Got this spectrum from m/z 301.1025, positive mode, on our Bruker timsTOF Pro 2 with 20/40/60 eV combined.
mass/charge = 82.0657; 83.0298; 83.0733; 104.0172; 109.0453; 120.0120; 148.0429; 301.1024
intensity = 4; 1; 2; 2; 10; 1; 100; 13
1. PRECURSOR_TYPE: [M+H]+
2. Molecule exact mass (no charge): 300.0944
3. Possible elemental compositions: C12H16N2O7 (-1.8 ppm), C13H17FN2O3S (+2.8 ppm), C7H18FN6O2PS (+6.2 ppm), C16H16N2O2S (+6.6 ppm), C10H21O8P (-7.3 ppm); 47 CHNOPSFCl formulas within 10 ppm
4. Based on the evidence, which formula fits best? C13H17FN2O3S
5. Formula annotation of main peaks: 148.0429 C5H10NO2S+, 109.0453 C7H6F+, 82.0657 C5H8N+
6. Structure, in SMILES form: O=C(CN1CCS(=O)(=O)CC1)NCc1ccccc1F
